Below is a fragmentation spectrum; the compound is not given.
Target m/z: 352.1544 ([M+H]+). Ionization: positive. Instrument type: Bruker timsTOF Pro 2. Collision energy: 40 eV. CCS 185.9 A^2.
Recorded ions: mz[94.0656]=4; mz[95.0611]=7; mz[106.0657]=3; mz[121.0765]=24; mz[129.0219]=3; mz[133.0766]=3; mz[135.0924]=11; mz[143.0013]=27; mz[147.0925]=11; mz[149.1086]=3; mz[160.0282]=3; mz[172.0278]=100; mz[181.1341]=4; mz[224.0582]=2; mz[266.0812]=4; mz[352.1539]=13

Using [M+H]+, the arithmetic 352.1544 - 1.0073 gives 351.1471 Da for M.
Elemental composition C16H22ClN5O2 (+2.6 ppm, RDBE 8), picked from 59 formulas within 10 ppm.
So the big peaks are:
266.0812 C11H13ClN5O+, loss of C5H10O
181.1341 C10H17N2O+, loss of C6H6ClN3O
172.0278 C6H7ClN3O+, loss of C10H16N2O
147.0925 C9H11N2+, loss of C7H12ClN3O2
143.0013 C5H4ClN2O+, loss of C11H19N3O
135.0924 C8H11N2+, loss of C8H12ClN3O2
121.0765 C7H9N2+, loss of C9H14ClN3O2
95.0611 C5H7N2+, loss of C11H16ClN3O2
94.0656 C6H8N+, loss of C10H15ClN4O2
Hence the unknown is CCOCC1CN(c2nc(OC)ncc2Cl)CC1c1cnn(C)c1, corresponding to C16H22ClN5O2.
